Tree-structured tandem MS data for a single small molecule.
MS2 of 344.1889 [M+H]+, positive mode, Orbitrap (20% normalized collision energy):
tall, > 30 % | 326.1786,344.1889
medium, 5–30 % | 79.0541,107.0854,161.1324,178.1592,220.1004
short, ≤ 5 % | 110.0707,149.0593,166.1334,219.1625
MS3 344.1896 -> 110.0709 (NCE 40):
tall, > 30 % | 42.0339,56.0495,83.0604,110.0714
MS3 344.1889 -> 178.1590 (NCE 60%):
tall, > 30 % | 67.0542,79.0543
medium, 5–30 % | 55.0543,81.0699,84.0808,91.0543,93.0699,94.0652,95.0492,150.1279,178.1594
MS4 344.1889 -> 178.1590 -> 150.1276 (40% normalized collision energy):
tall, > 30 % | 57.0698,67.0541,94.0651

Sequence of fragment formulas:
C17H30NO4S+ -(C5H10O4S)-> C12H20N+ -(C2H4)-> C10H16N+
Q: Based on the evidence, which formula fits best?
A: C17H29NO4S
Q: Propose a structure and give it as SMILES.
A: CC(C)S(=O)(=O)CC(=O)N1CC(C)(C)OC2(CC3CCC2C3)C1
